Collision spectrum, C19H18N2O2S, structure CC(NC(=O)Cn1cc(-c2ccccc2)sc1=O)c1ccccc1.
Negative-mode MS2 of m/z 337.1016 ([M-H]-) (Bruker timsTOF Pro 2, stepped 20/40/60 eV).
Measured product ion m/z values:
Mass & RA \\
116.050 & 306 \\
130.065 & 112 \\
162.039 & 88 \\
172.063 & 32 \\
173.072 & 145 \\
176.018 & 79 \\
189.026 & 79 \\
190.033 & 186 \\
277.135 & 552 \\
337.101 & 999 \\
